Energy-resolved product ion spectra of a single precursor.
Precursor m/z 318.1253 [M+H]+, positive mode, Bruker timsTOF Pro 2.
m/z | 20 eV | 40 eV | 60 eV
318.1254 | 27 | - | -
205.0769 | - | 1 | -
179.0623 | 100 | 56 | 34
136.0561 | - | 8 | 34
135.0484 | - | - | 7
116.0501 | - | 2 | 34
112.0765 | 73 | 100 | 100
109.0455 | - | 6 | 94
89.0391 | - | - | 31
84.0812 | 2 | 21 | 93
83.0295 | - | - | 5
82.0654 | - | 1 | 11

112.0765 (C6H10NO+) becomes the base peak at high energy, while 179.0623 (C9H8FN2O+) holds that role at low energy.
{"fragments": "179.0623 C9H8FN2O+; 136.0561 C8H7FN+; 112.0765 C6H10NO+; 109.0455 C7H6F+; 84.0812 C5H10N+; 82.0654 C5H8N+", "formula": "C16H16FN3O3", "smiles": "O=C1CCCC(C(=O)Nc2nc(-c3ccccc3F)co2)N1C"}
